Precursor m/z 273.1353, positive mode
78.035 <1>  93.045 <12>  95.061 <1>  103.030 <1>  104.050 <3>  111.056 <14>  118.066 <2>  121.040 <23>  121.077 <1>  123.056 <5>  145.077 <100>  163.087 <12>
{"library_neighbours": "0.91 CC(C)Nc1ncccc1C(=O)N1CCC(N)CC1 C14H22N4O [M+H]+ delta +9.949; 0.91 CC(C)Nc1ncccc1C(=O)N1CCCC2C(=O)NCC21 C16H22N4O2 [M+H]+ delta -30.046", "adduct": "[M+H]+", "formula": "C14H16N4O2", "smiles": "CC(C)Nc1ncccc1C(=O)Nc1ncccc1O", "name": "N-(3-hydroxypyridin-2-yl)-2-[(propan-2-yl)amino]pyridine-3-carboxamide", "instrument": "Bruker timsTOF Pro 2", "collision_energy": "40 eV", "ccs": "164.4"}
